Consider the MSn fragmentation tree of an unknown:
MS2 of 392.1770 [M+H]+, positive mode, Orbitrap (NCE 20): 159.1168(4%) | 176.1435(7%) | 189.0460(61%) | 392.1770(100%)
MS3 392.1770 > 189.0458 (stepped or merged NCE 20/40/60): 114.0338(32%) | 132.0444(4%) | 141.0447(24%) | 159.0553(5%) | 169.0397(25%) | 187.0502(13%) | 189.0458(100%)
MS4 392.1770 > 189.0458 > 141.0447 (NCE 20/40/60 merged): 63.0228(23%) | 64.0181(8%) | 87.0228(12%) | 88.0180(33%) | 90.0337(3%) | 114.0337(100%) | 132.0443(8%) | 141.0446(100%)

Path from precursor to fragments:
C23H23FN3O2+ -(C13H17NO)-> C10H6FN2O+ -(CHFO)-> C9H5N2+
What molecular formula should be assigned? C23H22FN3O2. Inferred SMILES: O=C(NCC1(c2ccccc2)CCCC1)C(=O)Nc1cnc2c(F)cccc2c1.
